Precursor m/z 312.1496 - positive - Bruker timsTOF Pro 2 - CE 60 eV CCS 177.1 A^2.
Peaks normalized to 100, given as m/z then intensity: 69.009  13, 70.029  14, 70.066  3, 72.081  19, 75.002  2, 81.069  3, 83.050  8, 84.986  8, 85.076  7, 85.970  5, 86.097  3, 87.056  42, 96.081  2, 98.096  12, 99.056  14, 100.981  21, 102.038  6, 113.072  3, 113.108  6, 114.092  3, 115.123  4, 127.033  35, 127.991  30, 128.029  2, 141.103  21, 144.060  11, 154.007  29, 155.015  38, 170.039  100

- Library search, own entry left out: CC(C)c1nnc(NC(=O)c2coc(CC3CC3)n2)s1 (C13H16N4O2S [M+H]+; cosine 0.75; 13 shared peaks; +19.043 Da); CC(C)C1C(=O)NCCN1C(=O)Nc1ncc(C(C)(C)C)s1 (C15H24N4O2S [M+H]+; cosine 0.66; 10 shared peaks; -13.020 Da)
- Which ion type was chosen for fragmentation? [M+H]+
- Anyone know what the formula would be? C13H21N5O2S
- Give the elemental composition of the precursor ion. C13H22N5O2S+
- Exercise: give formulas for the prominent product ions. 170.039 C6H8N3OS+; 154.007 C5H4N3OS+; 127.991 C3H2N3OS+; 127.033 C5H7N2S+; 87.056 C3H7N2O+
- Propose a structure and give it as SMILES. CC(C)c1nnc(NC(=O)N2CCNC(=O)C2C(C)C)s1
